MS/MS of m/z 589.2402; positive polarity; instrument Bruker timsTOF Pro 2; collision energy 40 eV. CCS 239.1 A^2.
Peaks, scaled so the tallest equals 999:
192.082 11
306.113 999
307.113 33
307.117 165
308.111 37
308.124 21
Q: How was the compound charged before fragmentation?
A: [2M+Na]+
Q: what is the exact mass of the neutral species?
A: 283.1242
Q: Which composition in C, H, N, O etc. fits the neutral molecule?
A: C14H21NO3S
Q: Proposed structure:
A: c1ccccc1C(C)(C)C(=O)NCCCS(C)(=O)=O
